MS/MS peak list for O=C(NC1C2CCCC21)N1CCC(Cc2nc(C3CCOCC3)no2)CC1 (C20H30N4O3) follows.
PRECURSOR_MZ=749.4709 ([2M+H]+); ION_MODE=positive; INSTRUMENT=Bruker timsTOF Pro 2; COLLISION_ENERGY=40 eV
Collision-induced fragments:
strong (>30%): 375.2398 [C20H31N4O3+] 278.1504 [C14H20N3O3+]
weak (<5%): 295.1770 [C14H23N4O3+] 154.0865 252.1709 [C13H22N3O2+] 125.0713 [C6H9N2O+] 126.0914 [C7H12NO+]
CCS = 261.8
